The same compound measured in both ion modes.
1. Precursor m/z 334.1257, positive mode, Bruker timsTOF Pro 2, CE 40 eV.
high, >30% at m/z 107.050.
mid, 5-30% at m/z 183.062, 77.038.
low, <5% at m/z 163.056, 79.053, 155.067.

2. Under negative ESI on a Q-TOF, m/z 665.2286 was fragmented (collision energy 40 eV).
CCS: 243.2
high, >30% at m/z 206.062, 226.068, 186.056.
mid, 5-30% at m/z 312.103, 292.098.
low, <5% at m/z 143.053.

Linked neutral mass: 333.1184 from 334.1257 as [M+H]+, 333.1179 from 665.2286 as [2M-H]-
Formula: C18H17F2NO3
Fragments: from the [2M-H]- precursor, 292.098 C18H14NO3-, 206.062 C11H9FNO2-, 186.056 C11H8NO2-
Smiles: O=C(NCc1ccc(O)cc1)C1Cc2ccccc2OC1C(F)F
Name: rac-(2R,3R)-2-(difluoromethyl)-N-[(4-hydroxyphenyl)methyl]-3,4-dihydro-2H-1-benzopyran-3-carboxamide
